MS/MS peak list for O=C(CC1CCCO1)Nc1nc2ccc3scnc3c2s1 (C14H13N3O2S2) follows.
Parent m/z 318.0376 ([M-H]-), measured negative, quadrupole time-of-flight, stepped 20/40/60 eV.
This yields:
145.995|3 173.005|13 178.974|9 204.977|9 205.985|86 318.037|100.
Collision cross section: 188.1
